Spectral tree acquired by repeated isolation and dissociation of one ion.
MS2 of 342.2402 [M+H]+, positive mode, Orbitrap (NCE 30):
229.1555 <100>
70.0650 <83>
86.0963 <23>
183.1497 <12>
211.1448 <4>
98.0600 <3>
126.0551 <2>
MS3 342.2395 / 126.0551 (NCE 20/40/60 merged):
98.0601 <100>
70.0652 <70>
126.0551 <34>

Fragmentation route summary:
C17H32N3O4+, minus C11H24N2O2 gives C6H8NO2+
{"formula": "C17H31N3O4", "smiles": "CCC(C)C(N)C(=O)N1CCCC1C(=O)NC(C(=O)O)C(C)CC", "name": "diprotin A"}
